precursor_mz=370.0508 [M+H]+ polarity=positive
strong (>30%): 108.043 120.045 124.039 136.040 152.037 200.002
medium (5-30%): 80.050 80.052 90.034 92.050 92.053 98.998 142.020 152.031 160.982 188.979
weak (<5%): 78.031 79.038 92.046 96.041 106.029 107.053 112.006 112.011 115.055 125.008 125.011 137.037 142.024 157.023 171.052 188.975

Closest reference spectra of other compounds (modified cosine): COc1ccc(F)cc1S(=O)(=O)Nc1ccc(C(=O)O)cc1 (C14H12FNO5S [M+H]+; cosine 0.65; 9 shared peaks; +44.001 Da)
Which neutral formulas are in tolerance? C16H16ClNO5S (-0.7 ppm), C14H12FN3O6S (+1.2 ppm), C9H19Cl2F2N5S2 (+2.2 ppm), C22H11NO3S (-6.6 ppm); 153 CHNOPSFCl formulas within 10 ppm
Which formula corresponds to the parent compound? C16H16ClNO5S
Elemental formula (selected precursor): C16H17ClNO5S+
Does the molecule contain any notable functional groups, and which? carboxylic acid, aniline nitrogen, sulfonamide, benzene ring, aryl chloride
Write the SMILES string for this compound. CCOc1cc(C)c(Cl)cc1S(=O)(=O)Nc1cccc(C(=O)O)c1
Molecule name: 3-(5-chloro-2-ethoxy-4-methylbenzenesulfonamido)benzoic acid
MS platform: Bruker timsTOF Pro 2
CE: stepped 20/40/60 eV
Collision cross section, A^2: 190.8
